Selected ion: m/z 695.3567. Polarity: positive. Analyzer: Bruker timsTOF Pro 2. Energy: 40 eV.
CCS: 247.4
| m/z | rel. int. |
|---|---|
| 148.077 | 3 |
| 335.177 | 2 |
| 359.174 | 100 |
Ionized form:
[2M+Na]+
State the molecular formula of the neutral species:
C21H24N2O2
Report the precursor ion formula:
C42H48N4NaO4+
Which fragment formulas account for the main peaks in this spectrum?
359.174 C21H24N2NaO2+, 148.077 C9H10NO+
Inferred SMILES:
O=C(c1cccc(CO)c1)N1CCCC1CN1CCc2ccccc21
